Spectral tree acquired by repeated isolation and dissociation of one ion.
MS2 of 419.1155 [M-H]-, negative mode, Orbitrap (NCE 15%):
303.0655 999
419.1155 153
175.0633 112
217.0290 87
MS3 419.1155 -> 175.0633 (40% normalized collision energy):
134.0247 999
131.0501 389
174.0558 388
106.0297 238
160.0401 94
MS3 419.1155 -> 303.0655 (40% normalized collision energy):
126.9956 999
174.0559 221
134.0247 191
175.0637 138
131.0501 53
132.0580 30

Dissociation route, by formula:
C24H20ClN2O3- -(C8H6N)-> C16H14ClNO3-
Question: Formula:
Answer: C24H21ClN2O3
Question: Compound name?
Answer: AMPK activator 4
Question: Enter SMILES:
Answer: CC(C)(Oc1ccc(Cl)cc1)C(=O)Nc1ccc(OCc2ccc(C#N)cc2)cc1
